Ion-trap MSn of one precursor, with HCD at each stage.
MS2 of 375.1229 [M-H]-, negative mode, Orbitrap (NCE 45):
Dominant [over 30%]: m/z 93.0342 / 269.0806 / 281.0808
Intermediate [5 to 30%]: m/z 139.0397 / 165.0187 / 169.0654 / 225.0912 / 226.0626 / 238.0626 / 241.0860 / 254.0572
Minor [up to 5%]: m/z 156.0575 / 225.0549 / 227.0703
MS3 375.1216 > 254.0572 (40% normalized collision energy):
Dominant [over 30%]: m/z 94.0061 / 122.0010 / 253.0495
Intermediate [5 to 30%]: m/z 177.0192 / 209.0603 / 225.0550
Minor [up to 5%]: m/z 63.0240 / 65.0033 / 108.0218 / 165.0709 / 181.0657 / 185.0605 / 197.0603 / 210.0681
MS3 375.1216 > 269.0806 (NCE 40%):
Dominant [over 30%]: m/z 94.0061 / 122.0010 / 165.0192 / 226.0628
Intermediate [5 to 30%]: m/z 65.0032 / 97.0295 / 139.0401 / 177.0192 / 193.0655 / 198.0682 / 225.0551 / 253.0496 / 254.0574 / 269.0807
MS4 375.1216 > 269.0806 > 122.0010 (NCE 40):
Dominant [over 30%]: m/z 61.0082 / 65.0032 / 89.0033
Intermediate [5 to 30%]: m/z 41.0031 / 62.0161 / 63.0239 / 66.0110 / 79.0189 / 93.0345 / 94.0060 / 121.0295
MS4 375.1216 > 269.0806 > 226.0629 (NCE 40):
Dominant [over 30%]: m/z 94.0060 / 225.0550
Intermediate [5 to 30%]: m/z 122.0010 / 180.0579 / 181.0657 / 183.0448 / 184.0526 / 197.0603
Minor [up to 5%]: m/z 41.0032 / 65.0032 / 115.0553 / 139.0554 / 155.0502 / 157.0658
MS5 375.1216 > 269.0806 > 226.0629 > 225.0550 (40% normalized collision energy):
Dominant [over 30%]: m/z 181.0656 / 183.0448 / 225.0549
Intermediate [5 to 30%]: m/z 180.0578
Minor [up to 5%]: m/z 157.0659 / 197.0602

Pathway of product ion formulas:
C23H19O5- -(C8H9O)-> C15H10O4-
C23H19O5- -(C7H6O)-> C16H13O4- -(C2H3O)-> C14H10O3- -(H)-> C14H9O3-
Predicted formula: C23H20O5
Which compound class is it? Linear diarylheptanoids
Elucidated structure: COc1cc(O)c(Cc2ccccc2O)c(O)c1C(=O)C=Cc1ccccc1
